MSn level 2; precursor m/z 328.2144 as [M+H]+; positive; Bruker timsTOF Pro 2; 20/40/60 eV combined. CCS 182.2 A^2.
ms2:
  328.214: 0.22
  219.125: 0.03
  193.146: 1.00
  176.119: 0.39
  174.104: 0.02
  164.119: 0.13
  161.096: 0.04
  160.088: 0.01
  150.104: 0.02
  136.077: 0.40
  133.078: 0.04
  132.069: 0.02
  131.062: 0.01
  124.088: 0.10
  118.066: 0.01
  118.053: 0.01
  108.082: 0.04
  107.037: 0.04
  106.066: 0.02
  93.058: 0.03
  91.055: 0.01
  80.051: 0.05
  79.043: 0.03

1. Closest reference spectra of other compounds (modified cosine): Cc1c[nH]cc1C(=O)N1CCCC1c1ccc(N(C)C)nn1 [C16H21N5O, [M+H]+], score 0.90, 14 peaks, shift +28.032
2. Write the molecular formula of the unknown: C18H25N5O
3. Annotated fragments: 193.146 C10H17N4+; 176.119 C10H14N3+; 164.119 C9H14N3+; 136.077 C8H10NO+; 124.088 C6H10N3+
4. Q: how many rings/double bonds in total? 9
5. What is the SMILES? c1c[nH]c(CCC)c1C(=O)N1CCCC1c1ccc(N(C)C)nn1
